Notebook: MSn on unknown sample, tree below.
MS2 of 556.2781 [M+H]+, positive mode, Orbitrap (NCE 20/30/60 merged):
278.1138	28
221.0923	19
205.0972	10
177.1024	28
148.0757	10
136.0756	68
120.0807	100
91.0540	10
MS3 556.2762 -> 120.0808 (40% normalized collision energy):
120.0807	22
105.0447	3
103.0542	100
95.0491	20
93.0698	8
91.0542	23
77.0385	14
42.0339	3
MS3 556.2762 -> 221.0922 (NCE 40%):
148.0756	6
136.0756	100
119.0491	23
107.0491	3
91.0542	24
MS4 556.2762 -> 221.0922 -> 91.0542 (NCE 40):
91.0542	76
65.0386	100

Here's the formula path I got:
C28H38N5O7+ -(C20H28N4O7)-> C8H10N+
C28H38N5O7+ -(C17H25N3O4)-> C11H13N2O3+ -(C4H6N2O3)-> C7H7+
formula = C28H37N5O7
np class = Amino acids and Peptides / Small peptides / Tripeptides
smiles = CC(C)CC(NC(=O)C(Cc1ccccc1)NC(=O)CNC(=O)CNC(=O)C(N)Cc1ccc(O)cc1)C(=O)O
name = Leu-enkephalin
